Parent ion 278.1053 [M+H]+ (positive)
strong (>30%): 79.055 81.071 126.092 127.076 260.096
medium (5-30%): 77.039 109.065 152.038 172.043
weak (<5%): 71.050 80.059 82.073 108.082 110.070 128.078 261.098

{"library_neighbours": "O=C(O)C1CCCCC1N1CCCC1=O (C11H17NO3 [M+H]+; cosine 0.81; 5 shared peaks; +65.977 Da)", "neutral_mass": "277.0984", "formula": "C11H19NO5S", "fragments": "260.096 C11H18NO4S+, 127.076 C7H11O2+, 126.092 C7H12NO+, 81.071 C6H9+, 79.055 C6H7+", "neutral_losses": "H2O (water) to 260.096", "groups": "carboxylic acid, sulfonamide", "smiles": "O=C(O)C1CCC(NS(=O)(=O)C2CCOC2)CC1", "instrument": "Bruker timsTOF Pro 2", "collision_energy": "stepped 20/40/60 eV", "ccs": "154.4"}
